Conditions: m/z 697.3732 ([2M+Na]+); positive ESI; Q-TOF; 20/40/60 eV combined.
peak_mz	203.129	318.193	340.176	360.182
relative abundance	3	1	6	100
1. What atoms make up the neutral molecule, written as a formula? C16H24FN5O2
2. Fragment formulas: 203.129 C11H15N4+
3. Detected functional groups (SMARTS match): amide, tertiary amine, morpholine, pyrrolidine
4. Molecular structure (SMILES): C1CC1n1c(C)nnc1CN1CC(F)CC1C(=O)N1CCOCC1
